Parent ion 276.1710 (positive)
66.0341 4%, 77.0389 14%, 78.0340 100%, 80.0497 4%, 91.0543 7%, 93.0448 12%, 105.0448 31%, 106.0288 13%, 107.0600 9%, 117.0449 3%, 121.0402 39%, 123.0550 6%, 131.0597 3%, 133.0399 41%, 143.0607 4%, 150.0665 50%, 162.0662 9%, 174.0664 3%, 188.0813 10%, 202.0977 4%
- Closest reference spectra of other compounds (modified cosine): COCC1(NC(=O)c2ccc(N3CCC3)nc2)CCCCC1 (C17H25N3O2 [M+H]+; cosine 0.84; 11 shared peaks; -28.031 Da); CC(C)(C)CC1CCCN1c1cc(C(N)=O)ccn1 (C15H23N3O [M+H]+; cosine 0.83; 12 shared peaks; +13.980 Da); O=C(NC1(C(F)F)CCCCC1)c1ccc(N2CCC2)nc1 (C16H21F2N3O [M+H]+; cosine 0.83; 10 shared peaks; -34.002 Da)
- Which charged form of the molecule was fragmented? [M+H]+
- Top-ranked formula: C15H21N3O2
- Molecular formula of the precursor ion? C15H22N3O2+
- Output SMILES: c1nc(N2CCC3(CC(OCC)C3)C2)ccc1C(N)=O
- MS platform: Bruker timsTOF Pro 2
- Energy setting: 60 eV
- Collision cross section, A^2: 171.3
